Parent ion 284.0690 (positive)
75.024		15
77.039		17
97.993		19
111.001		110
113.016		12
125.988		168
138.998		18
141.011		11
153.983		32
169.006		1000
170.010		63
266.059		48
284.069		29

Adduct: [M+H]+
Suggest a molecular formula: C13H14ClNO4
SMILES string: COc1cc(Cl)ccc1C(=O)NC1CC(C(=O)O)C1
MS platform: Bruker timsTOF Pro 2
CE: stepped 20/40/60 eV
